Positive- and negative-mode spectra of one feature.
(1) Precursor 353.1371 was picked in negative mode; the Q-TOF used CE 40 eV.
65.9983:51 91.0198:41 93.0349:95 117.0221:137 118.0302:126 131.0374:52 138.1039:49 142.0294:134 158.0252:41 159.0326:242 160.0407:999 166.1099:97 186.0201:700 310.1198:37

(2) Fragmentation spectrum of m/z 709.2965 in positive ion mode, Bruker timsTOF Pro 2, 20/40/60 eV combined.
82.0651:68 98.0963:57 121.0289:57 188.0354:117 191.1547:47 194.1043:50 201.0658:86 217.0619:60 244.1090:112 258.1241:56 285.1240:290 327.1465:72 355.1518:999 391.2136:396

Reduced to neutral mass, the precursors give 354.1444 from 353.1371 as [M-H]-, 354.1446 from 709.2965 as [2M+H]+.
1. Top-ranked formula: C17H18N6O3
2. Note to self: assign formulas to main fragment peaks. from the [2M+H]+ precursor, 355.1518 C17H19N6O3+; 285.1240 C16H17N2O3+; 201.0658 C11H9N2O2+; 188.0354 C10H6NO3+; 82.0651 C5H8N+
3. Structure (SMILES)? O=C(c1cc(-c2cccc(O)c2)on1)N1CCC(Cc2nnn[nH]2)CC1
